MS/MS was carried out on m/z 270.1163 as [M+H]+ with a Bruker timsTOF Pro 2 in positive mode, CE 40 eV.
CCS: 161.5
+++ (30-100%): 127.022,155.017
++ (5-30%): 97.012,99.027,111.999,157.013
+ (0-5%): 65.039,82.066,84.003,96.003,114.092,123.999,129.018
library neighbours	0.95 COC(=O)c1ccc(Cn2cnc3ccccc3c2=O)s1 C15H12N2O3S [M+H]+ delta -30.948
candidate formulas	C13H19NO3S (+1.7 ppm), C14H12FN5 (+5.0 ppm), C9H18F2N3O2P (-5.4 ppm), C7H20N5O2PS (+5.5 ppm), C10H18ClF2N3O (-6.0 ppm); 16 CHNOPSFCl formulas within 10 ppm
formula	C13H19NO3S
precursor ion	C13H20NO3S+
smiles	COCC1CCCN1Cc1ccc(C(=O)OC)s1
